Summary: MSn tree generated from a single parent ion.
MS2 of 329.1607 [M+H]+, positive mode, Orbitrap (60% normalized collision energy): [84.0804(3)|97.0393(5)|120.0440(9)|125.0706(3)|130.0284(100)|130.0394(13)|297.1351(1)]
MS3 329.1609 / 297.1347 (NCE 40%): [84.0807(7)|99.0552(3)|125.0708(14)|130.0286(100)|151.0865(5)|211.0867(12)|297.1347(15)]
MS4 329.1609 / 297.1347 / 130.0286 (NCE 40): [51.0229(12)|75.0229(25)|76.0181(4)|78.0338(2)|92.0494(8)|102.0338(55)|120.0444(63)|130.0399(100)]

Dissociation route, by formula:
C17H21N4O3+, minus CH4O gives C16H17N4O2+, minus C8H13N3O gives C8H4NO+
Q: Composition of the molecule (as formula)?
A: C17H20N4O3
Q: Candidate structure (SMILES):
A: COCCN1C(=O)NC2CN(C(=O)c3cccc(C#N)c3)CCC21
Q: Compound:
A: 3-[(3aR,7aS)-1-(2-methoxyethyl)-2-oxo-octahydro-1H-imidazo[4,5-c]pyridine-5-carbonyl]benzonitrile
